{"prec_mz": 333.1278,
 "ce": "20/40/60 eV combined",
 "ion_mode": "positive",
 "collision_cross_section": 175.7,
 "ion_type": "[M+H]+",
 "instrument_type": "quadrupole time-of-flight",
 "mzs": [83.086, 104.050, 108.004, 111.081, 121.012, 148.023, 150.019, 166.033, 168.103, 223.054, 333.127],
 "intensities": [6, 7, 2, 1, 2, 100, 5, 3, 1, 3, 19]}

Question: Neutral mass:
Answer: 332.1195
Question: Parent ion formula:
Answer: C17H21N2O3S+
Question: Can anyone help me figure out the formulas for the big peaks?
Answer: 223.054 C10H11N2O2S+, 166.033 C8H8NOS+, 148.023 C8H6NS+, 104.050 C7H6N+, 83.086 C6H11+
Question: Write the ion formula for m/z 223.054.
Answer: C10H11N2O2S+
Question: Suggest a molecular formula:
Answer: C17H20N2O3S
Question: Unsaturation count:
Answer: 9
Question: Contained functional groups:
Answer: ester; amide; benzene ring; thiazole
Question: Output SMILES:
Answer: n1c(COC(=O)CNC(=O)C2CCCCC2)sc2ccccc12
